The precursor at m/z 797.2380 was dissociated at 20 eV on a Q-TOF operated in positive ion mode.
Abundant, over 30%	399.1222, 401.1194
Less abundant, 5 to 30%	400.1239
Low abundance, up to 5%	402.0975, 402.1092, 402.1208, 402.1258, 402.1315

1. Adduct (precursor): [2M+H]+
2. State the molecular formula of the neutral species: C20H19ClN4O3
3. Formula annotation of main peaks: 399.1222 C20H20ClN4O3+
